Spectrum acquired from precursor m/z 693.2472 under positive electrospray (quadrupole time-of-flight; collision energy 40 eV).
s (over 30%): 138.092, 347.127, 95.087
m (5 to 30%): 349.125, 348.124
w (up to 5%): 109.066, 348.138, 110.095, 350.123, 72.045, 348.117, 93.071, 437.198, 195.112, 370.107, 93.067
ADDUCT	[2M+H]+
FORMULA	C17H19ClN4O2
FRAGMENTS	347.127 C17H20ClN4O2+; 138.092 C8H12NO+; 95.087 C7H11+
GROUPS	urea; benzene ring; pyrrolidine; aryl chloride
SMILES	O=C(NCc1nc(-c2cccc(Cl)c2)no1)N1CCC2(CCC2)C1
